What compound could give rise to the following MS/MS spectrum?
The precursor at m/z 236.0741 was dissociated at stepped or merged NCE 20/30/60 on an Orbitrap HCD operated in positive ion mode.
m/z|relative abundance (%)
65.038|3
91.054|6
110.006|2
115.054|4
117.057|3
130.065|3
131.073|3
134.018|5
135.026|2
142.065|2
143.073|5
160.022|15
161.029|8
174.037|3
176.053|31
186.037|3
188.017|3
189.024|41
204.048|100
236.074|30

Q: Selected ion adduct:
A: [M+H]+
Q: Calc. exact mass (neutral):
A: 235.0667
Q: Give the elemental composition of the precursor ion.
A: C12H14NO2S+
Q: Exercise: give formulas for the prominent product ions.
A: 204.048 C11H10NOS+, 189.024 C10H7NOS+, 176.053 C10H10NS+, 161.029 C9H7NS+, 160.022 C9H6NS+
Q: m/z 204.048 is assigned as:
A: C11H10NOS+
Q: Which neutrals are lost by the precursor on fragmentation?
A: CH4O (methanol) to 204.048
Q: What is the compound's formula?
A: C12H13NO2S
Q: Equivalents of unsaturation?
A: 7
Q: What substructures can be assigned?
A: ester, methoxy, thiophene
Q: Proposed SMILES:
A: O(C)C(=O)c1sccc1-n1c(C)ccc1C
